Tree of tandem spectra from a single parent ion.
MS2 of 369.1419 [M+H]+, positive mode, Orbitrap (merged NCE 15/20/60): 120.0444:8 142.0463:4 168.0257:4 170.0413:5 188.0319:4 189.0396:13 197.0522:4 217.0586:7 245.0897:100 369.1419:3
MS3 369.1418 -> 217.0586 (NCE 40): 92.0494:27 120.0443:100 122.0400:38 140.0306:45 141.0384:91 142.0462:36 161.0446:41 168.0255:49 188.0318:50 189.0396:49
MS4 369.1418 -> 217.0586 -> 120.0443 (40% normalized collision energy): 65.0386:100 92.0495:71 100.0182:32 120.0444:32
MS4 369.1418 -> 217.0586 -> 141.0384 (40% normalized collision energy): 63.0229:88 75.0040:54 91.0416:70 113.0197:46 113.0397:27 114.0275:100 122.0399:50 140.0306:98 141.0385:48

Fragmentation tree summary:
C18H20F3N2O3+ -(C9H12O2)-> C9H8F3N2O+ -(C2H2F3N)-> C7H6NO+
1. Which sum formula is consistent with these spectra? C18H19F3N2O3
2. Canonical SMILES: COc1ccc(OCCCn2nc(C3CC3)cc(C(F)(F)F)c2=O)cc1
